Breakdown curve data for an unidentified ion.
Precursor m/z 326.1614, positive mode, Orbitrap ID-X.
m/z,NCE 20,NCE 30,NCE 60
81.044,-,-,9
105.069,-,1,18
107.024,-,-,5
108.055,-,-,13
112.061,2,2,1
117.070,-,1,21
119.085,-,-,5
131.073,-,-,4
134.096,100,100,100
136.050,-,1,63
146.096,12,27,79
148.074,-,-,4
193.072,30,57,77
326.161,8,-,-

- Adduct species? [M+H]+
- For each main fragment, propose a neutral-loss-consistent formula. 193.072 C8H9N4O2+, 146.096 C10H12N+, 134.096 C9H12N+, 117.070 C9H9+, 105.069 C8H9+
- So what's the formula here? C17H19N5O2
- Predicted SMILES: Cn1c(=O)c2[nH]c(CN3CCc4ccccc4C3)nc2n(C)c1=O
- Name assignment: 8-(3,4-dihydroisoquinolin-2(1H)-ylmethyl)-1,3-dimethyl-3,9-dihydro-1H-purine-2,6-dione
